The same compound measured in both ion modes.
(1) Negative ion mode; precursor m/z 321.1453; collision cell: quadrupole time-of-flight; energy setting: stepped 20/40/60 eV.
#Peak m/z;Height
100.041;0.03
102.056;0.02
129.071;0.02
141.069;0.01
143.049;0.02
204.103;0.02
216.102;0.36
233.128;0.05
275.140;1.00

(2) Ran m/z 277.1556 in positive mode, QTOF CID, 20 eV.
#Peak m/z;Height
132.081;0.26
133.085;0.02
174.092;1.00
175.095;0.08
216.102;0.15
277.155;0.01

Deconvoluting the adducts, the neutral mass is 276.1471 from 321.1453 as [M+HCOO]-, 276.1483 from 277.1556 as [M+H]+.
{"formula": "C15H20N2O3", "fragments": "from the [M+HCOO]- precursor, 275.140 C15H19N2O3-, 233.128 C13H17N2O2-, 216.102 C13H14NO2-", "smiles": "C(O)CNC(=O)CC1c2ccccc2CCN1C(C)=O"}
